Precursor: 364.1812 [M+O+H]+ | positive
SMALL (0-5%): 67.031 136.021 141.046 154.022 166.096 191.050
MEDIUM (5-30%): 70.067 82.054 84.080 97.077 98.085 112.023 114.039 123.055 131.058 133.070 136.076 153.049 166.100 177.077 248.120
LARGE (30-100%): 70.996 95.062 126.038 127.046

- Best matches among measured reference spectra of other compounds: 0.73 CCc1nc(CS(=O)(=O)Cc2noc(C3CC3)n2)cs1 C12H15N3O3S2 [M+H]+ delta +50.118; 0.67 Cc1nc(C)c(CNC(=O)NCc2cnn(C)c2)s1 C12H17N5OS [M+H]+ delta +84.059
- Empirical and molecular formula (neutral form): C17H25N5OS
- Determine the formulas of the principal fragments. 136.076 C8H10NO+; 127.046 C6H9NS+; 126.038 C6H8NS+; 112.023 C5H6NS+; 98.085 C5H10N2+; 97.077 C5H9N2+; 95.062 C5H7N2+; 70.067 C4H8N+
- Does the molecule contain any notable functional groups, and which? amide, tertiary amine, pyrazole, thiazole
- Annotated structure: CCc1nc(CN2CCCN(C(=O)Cn3cc(C)cn3)CC2)cs1
- Instrument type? Bruker timsTOF Pro 2
- Which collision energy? 60 eV
- CCS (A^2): 185.3
